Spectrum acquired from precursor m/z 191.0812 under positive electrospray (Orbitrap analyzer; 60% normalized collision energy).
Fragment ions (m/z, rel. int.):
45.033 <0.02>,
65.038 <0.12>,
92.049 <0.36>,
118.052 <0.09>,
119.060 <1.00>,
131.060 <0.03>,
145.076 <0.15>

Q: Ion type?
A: [M+H]+
Q: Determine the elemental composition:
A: C10H10N2O2
Q: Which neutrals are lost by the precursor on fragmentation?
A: CH2O2 (formic acid (or H2O + CO)) to 145.076
Q: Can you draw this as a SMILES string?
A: CC(C(=O)O)n1cnc2ccccc21
